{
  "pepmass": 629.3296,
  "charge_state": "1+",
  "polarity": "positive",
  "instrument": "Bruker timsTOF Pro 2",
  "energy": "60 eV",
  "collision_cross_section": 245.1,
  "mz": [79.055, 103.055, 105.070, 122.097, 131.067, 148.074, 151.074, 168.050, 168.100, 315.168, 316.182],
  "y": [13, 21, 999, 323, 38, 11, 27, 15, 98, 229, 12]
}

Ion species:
[2M+H]+
Candidate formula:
C16H21F3N2O
PRECURSOR_FORMULA:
C32H43F6N4O2+
Which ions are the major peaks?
168.100 C7H13F3N+; 131.067 C7H9F2+; 105.070 C8H9+
Inferred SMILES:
O=C(NCCc1ccccc1)NC1CCCC(C(F)(F)F)C1
